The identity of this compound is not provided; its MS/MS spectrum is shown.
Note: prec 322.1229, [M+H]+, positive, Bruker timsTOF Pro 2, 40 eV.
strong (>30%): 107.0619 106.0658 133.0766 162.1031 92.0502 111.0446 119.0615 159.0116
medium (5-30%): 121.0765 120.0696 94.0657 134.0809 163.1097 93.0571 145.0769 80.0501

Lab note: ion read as [M+H]+, so M = 322.1229 - 1.0073 = 321.1156 Da.
formula_candidates=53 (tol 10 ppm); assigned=C15H19N3O3S; error=+2.8 ppm; rdbe=8
With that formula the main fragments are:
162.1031 C9H12N3+, loss of C6H8O3S
133.0766 C8H9N2+, loss of C7H11NO3S
107.0619 C6H7N2+, loss of C9H13NO3S
106.0658 C7H8N+, loss of C8H12N2O3S
92.0502 C6H6N+, loss of C9H14N2O3S
Substructure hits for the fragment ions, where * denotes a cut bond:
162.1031 *N1CCNCC1c1cccnc1
133.0766 *CNCC(*)c1cccnc1
106.0658 *CC(*)c1cccnc1
92.0502 *C(*)c1cccnc1
So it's Cc1cc(S(=O)(=O)N2CCNCC2c2cccnc2)c(C)o1, which fits C15H19N3O3S.
